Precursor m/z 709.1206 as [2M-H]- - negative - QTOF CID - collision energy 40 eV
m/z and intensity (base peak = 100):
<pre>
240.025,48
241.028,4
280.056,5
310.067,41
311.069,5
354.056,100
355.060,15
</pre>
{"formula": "C14H14FN3O5S", "fragments": "310.067 C13H13FN3O3S-, 280.056 C12H11FN3O2S-, 240.025 C9H7FN3O2S-", "groups": "carboxylic acid, aniline nitrogen, sulfonamide, benzene ring, pyrazole, aryl fluoride", "smiles": "O=C(O)c1cc(NS(=O)(=O)c2cnn(C3CCOC3)c2)ccc1F"}
